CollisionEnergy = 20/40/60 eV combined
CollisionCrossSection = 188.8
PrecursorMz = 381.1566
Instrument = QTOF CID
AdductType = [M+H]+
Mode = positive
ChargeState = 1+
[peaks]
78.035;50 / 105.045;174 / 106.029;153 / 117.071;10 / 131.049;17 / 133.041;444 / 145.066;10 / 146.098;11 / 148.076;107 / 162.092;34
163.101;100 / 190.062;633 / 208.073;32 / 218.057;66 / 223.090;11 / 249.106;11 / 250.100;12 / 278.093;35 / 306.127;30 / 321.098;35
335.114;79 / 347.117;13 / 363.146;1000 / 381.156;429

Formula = C20H20N4O4
Groups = amide, phenol, benzene ring, pyridine, pyrimidine
Smiles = CC1CCN(C(=O)c2ccc3c(=O)n(C)c(=O)n(C)c3n2)c2c(O)cccc21
